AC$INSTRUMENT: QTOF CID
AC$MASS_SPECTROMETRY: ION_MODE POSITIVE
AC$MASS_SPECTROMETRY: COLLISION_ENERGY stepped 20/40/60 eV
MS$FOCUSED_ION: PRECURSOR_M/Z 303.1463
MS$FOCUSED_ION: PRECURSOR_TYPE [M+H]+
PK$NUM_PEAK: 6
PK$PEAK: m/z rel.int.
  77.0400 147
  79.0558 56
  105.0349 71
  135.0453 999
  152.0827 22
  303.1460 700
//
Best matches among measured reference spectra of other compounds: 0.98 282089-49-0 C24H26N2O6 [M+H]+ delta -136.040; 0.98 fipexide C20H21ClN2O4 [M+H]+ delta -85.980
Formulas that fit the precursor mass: C15H18N4O3 (+3.8 ppm), C9H19N8O2P (+7.2 ppm), C14H22O7 (+8.2 ppm); 32 CHNOPSFCl formulas within 10 ppm
Top-ranked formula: C15H18N4O3
Note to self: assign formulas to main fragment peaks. 135.0453 C8H7O2+; 105.0349 C7H5O+; 79.0558 C6H7+; 77.0400 C6H5+
Give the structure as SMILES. c1cc(CNCC2CCC(c3ncn[nH]3)O2)c2c(c1)OCO2
Title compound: [(1,3-dioxaindan-4-yl)methyl]({[(2R,5S)-5-(1H-1,2,4-triazol-5-yl)oxolan-2-yl]methyl})amine
